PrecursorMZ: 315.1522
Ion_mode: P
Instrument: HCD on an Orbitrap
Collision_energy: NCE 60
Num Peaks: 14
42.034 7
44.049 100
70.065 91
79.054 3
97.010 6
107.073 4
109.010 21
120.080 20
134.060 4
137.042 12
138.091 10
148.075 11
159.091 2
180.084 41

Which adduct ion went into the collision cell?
[M+H]+
Precursor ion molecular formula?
C18H23N2OS+
Peak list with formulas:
180.084 C10H14NS+, 148.075 C9H10NO+, 137.042 C8H9S+, 120.080 C8H10N+, 109.010 C6H5S+, 70.065 C4H8N+, 44.049 C2H6N+, 42.034 C2H4N+
Which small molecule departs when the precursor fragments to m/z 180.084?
C8H9NO
MolecularFormula:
C18H22N2OS
Rings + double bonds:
9
Assigned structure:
Cc1ccccc1NC(=O)CN1CCC(c2cccs2)CC1
